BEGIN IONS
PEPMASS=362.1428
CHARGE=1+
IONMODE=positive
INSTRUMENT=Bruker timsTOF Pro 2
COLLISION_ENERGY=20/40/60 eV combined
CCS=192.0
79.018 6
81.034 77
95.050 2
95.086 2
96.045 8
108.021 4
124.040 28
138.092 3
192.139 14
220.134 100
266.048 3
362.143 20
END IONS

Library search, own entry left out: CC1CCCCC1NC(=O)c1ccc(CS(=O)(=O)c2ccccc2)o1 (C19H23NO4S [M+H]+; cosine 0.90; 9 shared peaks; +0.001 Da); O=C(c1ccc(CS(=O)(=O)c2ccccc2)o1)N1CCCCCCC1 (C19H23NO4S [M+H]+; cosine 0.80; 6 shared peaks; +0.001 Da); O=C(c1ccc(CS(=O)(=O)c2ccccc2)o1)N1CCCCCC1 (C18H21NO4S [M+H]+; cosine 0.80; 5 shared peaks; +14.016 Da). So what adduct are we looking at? [M+H]+. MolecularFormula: C19H23NO4S. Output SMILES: O=C(NC1CCCCCC1)c1ccc(CS(=O)(=O)c2ccccc2)o1.
